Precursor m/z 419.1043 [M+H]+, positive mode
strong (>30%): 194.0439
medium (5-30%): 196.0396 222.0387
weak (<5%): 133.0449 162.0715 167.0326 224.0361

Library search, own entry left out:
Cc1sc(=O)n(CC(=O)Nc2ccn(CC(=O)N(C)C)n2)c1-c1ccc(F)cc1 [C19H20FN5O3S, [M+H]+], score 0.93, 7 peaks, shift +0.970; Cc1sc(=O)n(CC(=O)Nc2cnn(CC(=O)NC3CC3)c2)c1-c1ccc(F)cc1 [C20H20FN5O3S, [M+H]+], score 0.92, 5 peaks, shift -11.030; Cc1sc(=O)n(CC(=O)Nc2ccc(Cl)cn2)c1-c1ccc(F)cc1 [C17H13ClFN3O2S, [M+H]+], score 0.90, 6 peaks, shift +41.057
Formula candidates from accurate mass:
C21H17F3N2O2S (+1.8 ppm), C14H17F6N4O2P (-5.5 ppm), C23H16ClFN4O (-6.3 ppm), C10H23ClF4N6OS2 (-7.0 ppm), C17H20F2N2O6S (-9.5 ppm); 256 CHNOPSFCl formulas within 10 ppm
Suggest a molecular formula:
C21H17F3N2O2S
Fragment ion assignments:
222.0387 C11H9FNOS+, 194.0439 C10H9FNS+, 162.0715 C10H9FN+
Which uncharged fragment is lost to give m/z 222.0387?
C10H9F2NO
Which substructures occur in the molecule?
amide; benzene ring; thiazole; aryl fluoride
Molecular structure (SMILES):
Cc1sc(=O)n(CC(=O)N2CCCc3c(F)cc(F)cc32)c1-c1ccc(F)cc1
MS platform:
Bruker timsTOF Pro 2
Which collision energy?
40 eV
CCS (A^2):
181.4
